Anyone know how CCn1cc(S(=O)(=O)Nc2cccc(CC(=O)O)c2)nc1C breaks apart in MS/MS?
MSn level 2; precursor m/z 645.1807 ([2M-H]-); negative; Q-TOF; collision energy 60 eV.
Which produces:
m/z,RA,ion
214.1356,1.000,
186.1054,0.070,
142.9916,0.463,C4H3N2O2S-
130.0687,0.089,
130.0659,0.272,
CCS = 236.0
